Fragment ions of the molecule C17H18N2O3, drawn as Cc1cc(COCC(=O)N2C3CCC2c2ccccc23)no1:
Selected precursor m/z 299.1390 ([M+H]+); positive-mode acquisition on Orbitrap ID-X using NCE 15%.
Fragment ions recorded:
peak_mz Relative
114.0547 0.054
126.0546 0.784
129.0695 0.188
154.0495 1.000
171.0762 0.294
